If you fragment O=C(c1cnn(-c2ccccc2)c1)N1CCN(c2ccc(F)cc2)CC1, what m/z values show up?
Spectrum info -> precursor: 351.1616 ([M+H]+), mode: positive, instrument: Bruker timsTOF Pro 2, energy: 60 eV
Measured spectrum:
m/z 77.0390, Int. 30; m/z 89.0389, Int. 19; m/z 104.0499, Int. 16; m/z 115.0541, Int. 14; m/z 116.0497, Int. 65; m/z 129.0457, Int. 13; m/z 142.0528, Int. 12; m/z 143.0599, Int. 16; m/z 144.0445, Int. 17; m/z 145.0417, Int. 10; m/z 171.0560, Int. 100
